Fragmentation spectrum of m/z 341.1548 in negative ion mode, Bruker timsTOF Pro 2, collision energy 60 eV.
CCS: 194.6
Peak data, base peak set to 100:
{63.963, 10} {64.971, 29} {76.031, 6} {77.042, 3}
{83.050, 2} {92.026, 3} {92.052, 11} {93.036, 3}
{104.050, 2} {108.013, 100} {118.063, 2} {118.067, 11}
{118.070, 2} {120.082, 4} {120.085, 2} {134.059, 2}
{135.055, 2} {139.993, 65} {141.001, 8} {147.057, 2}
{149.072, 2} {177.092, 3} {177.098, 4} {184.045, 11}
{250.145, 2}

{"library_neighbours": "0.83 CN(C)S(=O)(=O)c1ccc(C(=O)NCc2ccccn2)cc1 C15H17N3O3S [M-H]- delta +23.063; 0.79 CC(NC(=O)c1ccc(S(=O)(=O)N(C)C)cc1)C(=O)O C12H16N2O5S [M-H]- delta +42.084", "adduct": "[M-H]-", "neutral_mass": "342.1613", "formula": "C16H26N2O4S", "fragments": "139.993 C6H4O2S-, 118.067 C8H8N-, 108.013 C2H6NO2S-, 92.052 C6H6N-, 64.971 HO2S-", "groups": "amide, alcohol, sulfonamide, benzene ring", "smiles": "CCNS(=O)(=O)c1ccc(C(=O)NCC(O)CC(C)(C)C)cc1"}
